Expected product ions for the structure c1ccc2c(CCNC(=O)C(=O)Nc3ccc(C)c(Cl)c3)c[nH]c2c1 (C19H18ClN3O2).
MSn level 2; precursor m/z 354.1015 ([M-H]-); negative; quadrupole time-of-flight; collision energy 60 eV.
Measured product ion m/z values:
104.0502 (5, C7H6N-), 132.0454 (5, C8H6NO-), 140.0276 (100, C7H7ClN-), 168.0200 (8)
CCS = 190.6
